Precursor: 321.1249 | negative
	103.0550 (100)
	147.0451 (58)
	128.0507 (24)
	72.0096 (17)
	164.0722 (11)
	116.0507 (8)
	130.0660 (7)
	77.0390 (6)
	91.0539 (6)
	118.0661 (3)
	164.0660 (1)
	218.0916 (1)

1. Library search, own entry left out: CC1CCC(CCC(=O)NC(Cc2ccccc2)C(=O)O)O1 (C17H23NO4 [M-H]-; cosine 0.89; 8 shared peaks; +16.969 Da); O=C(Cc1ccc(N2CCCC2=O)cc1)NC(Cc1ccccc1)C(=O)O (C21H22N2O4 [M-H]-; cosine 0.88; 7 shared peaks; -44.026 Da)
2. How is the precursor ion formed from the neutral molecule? [M-H]-
3. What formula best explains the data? C19H18N2O3
4. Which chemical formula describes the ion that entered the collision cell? C19H17N2O3-
5. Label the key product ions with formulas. 147.0451 C9H7O2-; 128.0507 C9H6N-; 103.0550 C8H7-
6. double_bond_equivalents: 12
7. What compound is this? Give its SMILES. O=C(Cc1c[nH]c2ccccc12)NC(Cc1ccccc1)C(=O)O
8. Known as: indole-3-acetyl-phenylalanine
9. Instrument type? Bruker timsTOF Pro 2
10. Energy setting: 60 eV
11. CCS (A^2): 179.6
